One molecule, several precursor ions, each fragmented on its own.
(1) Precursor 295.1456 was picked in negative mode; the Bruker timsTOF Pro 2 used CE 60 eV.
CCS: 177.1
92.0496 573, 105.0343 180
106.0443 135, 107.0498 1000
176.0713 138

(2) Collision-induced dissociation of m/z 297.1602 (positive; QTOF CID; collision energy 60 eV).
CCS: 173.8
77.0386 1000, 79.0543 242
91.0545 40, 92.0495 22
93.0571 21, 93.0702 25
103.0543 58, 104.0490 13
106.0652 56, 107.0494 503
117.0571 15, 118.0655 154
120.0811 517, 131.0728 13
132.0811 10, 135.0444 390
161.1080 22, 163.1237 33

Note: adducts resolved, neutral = 296.1529 from 295.1456 as [M-H]-; 296.1529 from 297.1602 as [M+H]+.
Which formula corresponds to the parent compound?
C18H20N2O2
Main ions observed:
from the [M-H]- precursor, 176.0713 C10H10NO2-; 107.0498 C7H7O-; 105.0343 C7H5O-; 92.0496 C6H6N-
Top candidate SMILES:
c1(C)ccc(O)c(C(=O)N2CCN(c3ccccc3)CC2)c1
